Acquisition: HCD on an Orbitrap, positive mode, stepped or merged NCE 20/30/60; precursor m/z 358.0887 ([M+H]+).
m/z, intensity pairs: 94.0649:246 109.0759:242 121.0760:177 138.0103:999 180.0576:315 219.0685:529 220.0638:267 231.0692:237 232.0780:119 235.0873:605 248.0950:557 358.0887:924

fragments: 248.0950 C13H15ClN3+; 235.0873 C12H14ClN3+; 220.0638 C11H11ClN3+; 219.0685 C12H12ClN2+; 94.0649 C6H8N+
formula: C17H16ClN5S
rdbe: 12
groups: aniline nitrogen, nitrile, benzene ring, pyrazole, thiazole, aryl chloride
smiles: CC(C)c1c(NCc2nc(C#N)cs2)cnn1-c1ccccc1Cl
